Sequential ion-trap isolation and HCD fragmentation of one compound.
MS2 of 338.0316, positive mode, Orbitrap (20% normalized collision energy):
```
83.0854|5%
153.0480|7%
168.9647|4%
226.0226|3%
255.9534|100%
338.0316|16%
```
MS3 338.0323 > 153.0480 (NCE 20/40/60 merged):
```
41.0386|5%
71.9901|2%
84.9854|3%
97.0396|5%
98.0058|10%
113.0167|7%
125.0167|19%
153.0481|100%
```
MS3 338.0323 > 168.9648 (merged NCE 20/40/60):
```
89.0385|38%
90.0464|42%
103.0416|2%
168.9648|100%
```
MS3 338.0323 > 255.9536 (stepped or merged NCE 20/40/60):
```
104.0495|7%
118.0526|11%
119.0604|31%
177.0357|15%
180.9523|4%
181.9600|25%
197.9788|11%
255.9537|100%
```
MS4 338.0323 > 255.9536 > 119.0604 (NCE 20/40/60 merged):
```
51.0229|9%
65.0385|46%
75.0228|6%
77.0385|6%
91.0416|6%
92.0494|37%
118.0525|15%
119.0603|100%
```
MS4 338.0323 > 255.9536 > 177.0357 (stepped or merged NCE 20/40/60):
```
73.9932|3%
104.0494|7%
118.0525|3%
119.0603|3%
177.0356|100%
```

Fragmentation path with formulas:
C14H17BrN3S+ -(C7H8BrN)-> C7H9N2S+
C14H17BrN3S+ -(C6H10)-> C8H7BrN3S+ -(Br)-> C8H7N3S+
Which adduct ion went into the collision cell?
[M+H]+
Give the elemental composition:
C14H16BrN3S
Canonical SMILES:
S=c1[nH]nc(-c2ccccc2Br)n1C1CCCCC1
